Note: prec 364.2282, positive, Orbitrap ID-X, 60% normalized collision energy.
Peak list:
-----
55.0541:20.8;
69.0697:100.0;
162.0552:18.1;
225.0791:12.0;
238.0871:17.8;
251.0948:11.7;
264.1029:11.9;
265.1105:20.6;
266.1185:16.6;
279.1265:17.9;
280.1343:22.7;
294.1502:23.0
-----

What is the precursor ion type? [M+H]+. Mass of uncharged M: 363.2198. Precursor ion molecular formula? C24H30NO2+. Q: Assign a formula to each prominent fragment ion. 294.1502 C19H20NO2+, 280.1343 C18H18NO2+, 69.0697 C5H9+. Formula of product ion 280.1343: C18H18NO2+. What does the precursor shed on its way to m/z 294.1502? C5H10. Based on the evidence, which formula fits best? C24H29NO2. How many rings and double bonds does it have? 11. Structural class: Benzenoids / Tetralins. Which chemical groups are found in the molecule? carboxylic acid; benzene ring; pyridine. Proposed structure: Cc1cc2c(cc1C1(c3ccc(C(=O)O)cn3)CC1)C(C)(C)CCC2(C)C.
